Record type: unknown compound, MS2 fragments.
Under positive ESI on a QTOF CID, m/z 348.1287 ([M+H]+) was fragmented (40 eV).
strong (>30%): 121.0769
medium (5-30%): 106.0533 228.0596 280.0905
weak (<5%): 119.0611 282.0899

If [M+H]+ is correct, the neutral compound is 348.1287 - 1.0073 = 347.1214 Da.
Of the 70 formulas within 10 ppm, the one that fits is C19H17N5S (+2.8 ppm, RDBE 14).
Taking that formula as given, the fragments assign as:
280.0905 C16H14N3S+, loss of C3H4N2
228.0596 C12H10N3S+, loss of C7H8N2
121.0769 C7H9N2+, loss of C12H9N3S
119.0611 C7H7N2+, loss of C12H11N3S
106.0533 C6H6N2+, loss of C13H12N3S
Record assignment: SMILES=c1ccc(-c2csc3ncnc(N4CCCC4c4ncc[nH]4)c23)cc1; formula=C19H17N5S
